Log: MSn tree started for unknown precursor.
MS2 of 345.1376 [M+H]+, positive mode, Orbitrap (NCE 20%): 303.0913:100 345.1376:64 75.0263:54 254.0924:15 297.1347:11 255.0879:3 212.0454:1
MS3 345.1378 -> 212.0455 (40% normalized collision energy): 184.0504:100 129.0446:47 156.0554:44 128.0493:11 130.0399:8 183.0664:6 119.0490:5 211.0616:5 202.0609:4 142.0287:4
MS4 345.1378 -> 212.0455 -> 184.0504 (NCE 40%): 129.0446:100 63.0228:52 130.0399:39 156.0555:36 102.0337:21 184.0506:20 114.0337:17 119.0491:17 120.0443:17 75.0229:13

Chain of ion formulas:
C17H21N4O2S+ -(C6H15NS)-> C11H6N3O2+ -(CO)-> C10H6N3O+
Question: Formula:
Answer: C17H20N4O2S
Question: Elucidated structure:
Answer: CSCCNC(=O)c1cc(-c2ccco2)nc2c1cnn2C(C)C
